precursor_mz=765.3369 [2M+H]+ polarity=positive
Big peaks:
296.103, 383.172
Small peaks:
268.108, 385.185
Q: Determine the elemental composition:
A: C20H22N4O4
Q: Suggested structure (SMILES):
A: CNC(=O)c1ccc(C(=O)Nc2ccc(C)c(C(=O)N3CCOCC3)c2)cn1
Q: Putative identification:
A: N2-methyl-N5-[4-methyl-3-(morpholine-4-carbonyl)phenyl]pyridine-2,5-dicarboxamide
Q: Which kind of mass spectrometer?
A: Bruker timsTOF Pro 2
Q: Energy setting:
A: stepped 20/40/60 eV
Q: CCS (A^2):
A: 274.5
